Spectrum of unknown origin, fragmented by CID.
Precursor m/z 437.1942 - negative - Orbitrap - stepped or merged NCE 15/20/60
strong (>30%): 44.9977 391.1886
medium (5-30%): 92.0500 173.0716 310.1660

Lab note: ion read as [M+HCOO]-, so M = 437.1942 - 44.9982 = 392.1960 Da.
Of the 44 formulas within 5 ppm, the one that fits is C21H24N6O2 (-0.2 ppm, RDBE 13).
With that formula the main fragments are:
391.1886 C21H23N6O2-, loss of formic acid from the adduct (CH2O2)
173.0716 C10H9N2O-, loss of C12H16N4O3
92.0500 C6H6N-, loss of C16H19N5O4
Substructure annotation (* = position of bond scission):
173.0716 *c1ccc(-n2c(C)c[nH]c2=O)cc1
Identified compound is 4-(5-methyl-2-oxo-2,3-dihydro-1H-imidazol-1-yl)-N-[1-(6-methylpyridazin-3-yl)piperidin-3-yl]benzamide; C21H24N6O2; Cc1ccc(N2CCCC(NC(=O)c3ccc(-n4c(C)c[nH]c4=O)cc3)C2)nn1
